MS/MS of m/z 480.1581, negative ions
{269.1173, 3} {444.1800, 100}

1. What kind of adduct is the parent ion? [M+Cl]-
2. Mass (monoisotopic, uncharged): 445.1889
3. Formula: C27H27NO5
4. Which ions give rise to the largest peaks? 444.1800 C27H26NO5-; 269.1173 C17H17O3-
5. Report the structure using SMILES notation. COc1ccc(C(=O)NC2(C(=O)O)Cc3ccccc3C2)cc1OCCc1cccc(C)c1
6. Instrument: Orbitrap ID-X
7. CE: NCE 20%
